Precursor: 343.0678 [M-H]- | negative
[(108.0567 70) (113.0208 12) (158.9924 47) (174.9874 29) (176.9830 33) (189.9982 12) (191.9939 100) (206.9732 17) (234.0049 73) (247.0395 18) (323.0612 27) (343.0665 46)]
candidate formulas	C15H20O5S2 (-0.4 ppm), C10H18ClF5N2OS (+0.6 ppm), C13H14F2N4O3S (-1.1 ppm), C16H22ClO2PS (-4.6 ppm); 50 CHNOPSFCl formulas within 5 ppm
formula	C13H14F2N4O3S
precursor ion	C13H13F2N4O3S-
smiles	O=S(=O)(NCC1CCC(c2ncn[nH]2)O1)c1ccc(F)cc1F
name	2,4-difluoro-N-{[(2R,5S)-5-(1H-1,2,4-triazol-5-yl)oxolan-2-yl]methyl}benzene-1-sulfonamide
instrument	Orbitrap ID-X
collision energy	NCE 30%
